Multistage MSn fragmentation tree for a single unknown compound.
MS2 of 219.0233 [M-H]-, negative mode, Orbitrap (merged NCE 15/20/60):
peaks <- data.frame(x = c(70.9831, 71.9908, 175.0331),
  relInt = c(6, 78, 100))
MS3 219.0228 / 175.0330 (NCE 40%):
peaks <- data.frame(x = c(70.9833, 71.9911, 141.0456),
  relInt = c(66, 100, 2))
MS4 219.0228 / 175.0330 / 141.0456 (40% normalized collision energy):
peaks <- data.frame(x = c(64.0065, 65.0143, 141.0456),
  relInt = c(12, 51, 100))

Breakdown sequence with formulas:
C10H7N2O2S-, minus CO2 gives C9H7N2S-, minus H2S gives C9H5N2-
Composition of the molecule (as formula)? C10H8N2O2S
Structure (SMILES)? Nc1c(-c2ccccc2)nsc1C(=O)O
